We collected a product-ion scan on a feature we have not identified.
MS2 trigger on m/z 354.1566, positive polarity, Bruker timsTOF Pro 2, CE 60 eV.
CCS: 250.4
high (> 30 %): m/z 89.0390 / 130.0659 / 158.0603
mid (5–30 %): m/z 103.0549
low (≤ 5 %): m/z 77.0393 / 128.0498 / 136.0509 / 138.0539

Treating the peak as [M+H]+ leaves a neutral of 354.1566 - 1.0073 = 353.1493 Da.
Of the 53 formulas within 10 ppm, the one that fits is C18H19N5O3 (+1.5 ppm, RDBE 12).
Proposed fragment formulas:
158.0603 C10H8NO+, loss of C8H12N4O2
130.0659 C9H8N+, loss of C9H12N4O3
77.0393 C6H5+, loss of C12H15N5O3; phenyl
Substructure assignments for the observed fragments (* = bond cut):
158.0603 *C(=O)c1cc2ccccc2n1C
130.0659 *c1cc2ccccc2n1C
Hence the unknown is Cn1c(C(=O)N2CC3COCC3(c3nnc(N)o3)C2)cc2ccccc21, corresponding to C18H19N5O3.
